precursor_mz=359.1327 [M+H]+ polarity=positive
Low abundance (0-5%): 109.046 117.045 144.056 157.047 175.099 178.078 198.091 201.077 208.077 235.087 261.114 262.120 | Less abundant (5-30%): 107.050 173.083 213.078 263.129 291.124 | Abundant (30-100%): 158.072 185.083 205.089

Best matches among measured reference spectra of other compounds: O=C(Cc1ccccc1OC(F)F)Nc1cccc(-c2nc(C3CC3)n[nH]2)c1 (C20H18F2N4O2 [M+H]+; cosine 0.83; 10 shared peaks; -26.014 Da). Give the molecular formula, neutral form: C18H16F2N4O2. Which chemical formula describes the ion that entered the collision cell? C18H17F2N4O2+. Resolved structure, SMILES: Cc1nc(-c2cccc(NC(=O)Cc3ccccc3OC(F)F)c2)n[nH]1. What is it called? 2-[2-(difluoromethoxy)phenyl]-N-[3-(5-methyl-1H-1,2,4-triazol-3-yl)phenyl]acetamide. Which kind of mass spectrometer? Bruker timsTOF Pro 2. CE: 40 eV. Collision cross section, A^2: 189.6.
